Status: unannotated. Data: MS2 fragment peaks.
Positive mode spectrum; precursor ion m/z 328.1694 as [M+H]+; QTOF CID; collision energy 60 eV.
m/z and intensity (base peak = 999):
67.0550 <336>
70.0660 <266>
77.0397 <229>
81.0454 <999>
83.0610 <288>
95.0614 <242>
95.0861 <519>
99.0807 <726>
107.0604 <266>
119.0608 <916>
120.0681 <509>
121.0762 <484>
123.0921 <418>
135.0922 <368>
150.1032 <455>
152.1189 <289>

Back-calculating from [M+H]+, 328.1694 - 1.0073 yields a neutral mass of 327.1621 Da.
formula_candidates=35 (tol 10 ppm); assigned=C15H25N3O3S; error=+1.4 ppm; rdbe=5
Formulas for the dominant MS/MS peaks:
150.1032 C8H12N3+, loss of C7H14O3S
135.0922 C8H11N2+, loss of C7H15NO3S
123.0921 C7H11N2+, loss of C8H15NO3S
121.0762 C7H9N2+, loss of C8H17NO3S
120.0681 C7H8N2+, loss of C8H18NO3S
119.0608 C7H7N2+, loss of C8H19NO3S
99.0807 C6H11O+, loss of C9H15N3O2S
95.0861 C7H11+, loss of C8H15N3O3S
81.0454 C4H5N2+, loss of C11H21NO3S
Cleavage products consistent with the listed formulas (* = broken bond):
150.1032 *N1CCCC(c2ccn[nH]2)C1
135.0922 *CCCC(C*)c1ccn[nH]1
99.0807 *C1OCCC1(C)C
81.0454 *C(*)c1ccn[nH]1
Formula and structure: C15H25N3O3S; CC1(C)CCOC1CS(=O)(=O)N1CCCC(c2ccn[nH]2)C1
